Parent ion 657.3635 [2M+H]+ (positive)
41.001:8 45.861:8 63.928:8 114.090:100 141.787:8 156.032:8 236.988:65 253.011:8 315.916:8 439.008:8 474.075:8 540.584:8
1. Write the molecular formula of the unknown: C19H24N2O3
2. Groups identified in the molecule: amide; benzene ring
3. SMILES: Cc1cnc(-c2cccc(NC(=O)C3CCCOC3C(C)C)c2)o1
4. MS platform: Bruker timsTOF Pro 2
5. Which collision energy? 40 eV
6. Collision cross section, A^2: 245.0
